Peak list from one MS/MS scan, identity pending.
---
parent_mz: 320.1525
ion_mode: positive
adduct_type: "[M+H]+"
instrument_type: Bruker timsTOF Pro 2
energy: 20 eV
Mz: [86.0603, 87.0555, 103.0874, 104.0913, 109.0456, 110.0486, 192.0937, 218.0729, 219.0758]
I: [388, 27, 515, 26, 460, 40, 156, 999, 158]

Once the [M+H]+ adduct is accounted for, M = 320.1525 - 1.0073 = 319.1452 Da.
Neutral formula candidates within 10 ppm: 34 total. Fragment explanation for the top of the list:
C7H20ClF2N9O +1.5 ppm, 89%
C15H18FN5O2 +2.4 ppm, 100%
C18H17N5O +6.0 ppm, 78%
C10H18F5N5O +6.5 ppm, 89%
C10H21N7O3S +8.0 ppm, 78%
Taking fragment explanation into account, C15H18FN5O2 ranks highest (+2.4 ppm; RDBE 9).
Breaking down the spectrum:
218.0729 C11H9FN3O+, loss of C4H10N2O
192.0937 C10H11FN3+, loss of C5H8N2O2
109.0456 C7H6F+, loss of C8H13N5O2; fluorobenzyl
103.0874 C4H11N2O+, loss of C11H8FN3O
86.0603 C4H8NO+, loss of C11H11FN4O
Proposed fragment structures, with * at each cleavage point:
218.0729 *C(=O)Nc1ccnn1Cc1ccccc1F
192.0937 *Nc1ccnn1Cc1ccccc1F
109.0456 *Cc1ccccc1F
103.0874 *NCCNC(C)=O
Candidate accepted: CC(=O)NCCNC(=O)Nc1ccnn1Cc1ccccc1F, C15H18FN5O2.
